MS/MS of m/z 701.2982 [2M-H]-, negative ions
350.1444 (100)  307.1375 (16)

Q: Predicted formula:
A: C16H19F2N5O2
Q: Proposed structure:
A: NC(=O)N1CCCC(CNC(=O)c2ccc3[nH]c(C(F)F)nc3c2)C1
Q: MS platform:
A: Bruker timsTOF Pro 2
Q: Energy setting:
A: 20/40/60 eV combined
Q: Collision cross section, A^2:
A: 250.3
